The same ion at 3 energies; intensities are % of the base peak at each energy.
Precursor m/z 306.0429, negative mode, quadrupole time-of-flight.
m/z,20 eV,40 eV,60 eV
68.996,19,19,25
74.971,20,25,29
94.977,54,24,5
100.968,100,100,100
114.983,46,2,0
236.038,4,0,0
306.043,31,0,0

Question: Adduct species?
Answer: [M-H]-
Question: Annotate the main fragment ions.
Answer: 114.983 C2H2F3S-, 100.968 CF3S-, 94.977 C2HF2S-, 74.971 C2FS-, 68.996 CF3-
Question: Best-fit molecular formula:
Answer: C12H12F3NO3S
Question: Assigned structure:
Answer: O=C(CSC(F)(F)F)NCc1ccc2c(c1)OCCO2
Question: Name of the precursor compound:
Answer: N-[(2,3-dihydro-1,4-benzodioxin-6-yl)methyl]-2-[(trifluoromethyl)sulfanyl]acetamide
